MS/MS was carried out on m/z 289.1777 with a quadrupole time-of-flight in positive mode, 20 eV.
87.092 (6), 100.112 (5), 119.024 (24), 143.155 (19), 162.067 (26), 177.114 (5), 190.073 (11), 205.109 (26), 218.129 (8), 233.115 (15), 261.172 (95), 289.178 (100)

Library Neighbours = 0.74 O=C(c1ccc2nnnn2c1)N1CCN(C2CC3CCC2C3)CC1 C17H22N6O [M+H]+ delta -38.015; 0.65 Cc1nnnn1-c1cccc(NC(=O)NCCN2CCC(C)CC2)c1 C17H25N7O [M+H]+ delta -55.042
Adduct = [M+H]+
Neutral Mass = 288.1699
Formula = C14H20N6O
Fragments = 233.115 C10H13N6O+; 190.073 C8H8N5O+; 143.155 C8H19N2+; 100.112 C6H14N+; 87.092 C4H11N2+
Rdbe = 8
Smiles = CCC(C)N1CCN(C(=O)c2ccc3[nH]nnc3n2)CC1
